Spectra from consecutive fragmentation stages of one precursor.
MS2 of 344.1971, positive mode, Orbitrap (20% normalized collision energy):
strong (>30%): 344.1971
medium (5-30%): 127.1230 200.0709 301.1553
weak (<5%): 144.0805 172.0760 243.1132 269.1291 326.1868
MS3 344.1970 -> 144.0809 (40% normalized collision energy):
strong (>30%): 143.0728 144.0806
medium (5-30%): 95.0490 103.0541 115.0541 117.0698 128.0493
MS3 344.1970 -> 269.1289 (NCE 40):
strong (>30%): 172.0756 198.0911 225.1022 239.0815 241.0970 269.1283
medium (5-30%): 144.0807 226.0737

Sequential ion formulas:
C19H26N3O3+ -(C9H16N2O3)-> C10H10N+
C19H26N3O3+ -(C3H9NO)-> C16H17N2O2+
Q: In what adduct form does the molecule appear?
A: [M+H]+
Q: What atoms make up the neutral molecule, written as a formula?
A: C19H25N3O3
Q: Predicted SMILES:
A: Cc1c(C(=O)N2CCN(CC(C)O)CC2)c2ccccc2n(C)c1=O
